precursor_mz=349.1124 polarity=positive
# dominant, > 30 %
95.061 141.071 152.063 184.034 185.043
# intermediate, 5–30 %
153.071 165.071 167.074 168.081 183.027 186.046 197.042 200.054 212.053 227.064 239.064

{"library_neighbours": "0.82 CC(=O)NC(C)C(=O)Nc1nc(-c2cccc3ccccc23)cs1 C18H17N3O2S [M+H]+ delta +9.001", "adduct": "[M+H]+", "formula": "C19H16N4OS", "precursor_ion": "C19H17N4OS+", "fragments": "239.064 C14H11N2S+, 227.064 C13H11N2S+, 212.053 C13H10NS+, 95.061 C5H7N2+", "smiles": "Cc1cnn(CC(=O)Nc2nc(-c3ccc4ccccc4c3)cs2)c1", "instrument": "Bruker timsTOF Pro 2", "collision_energy": "60 eV", "ccs": "187.2"}
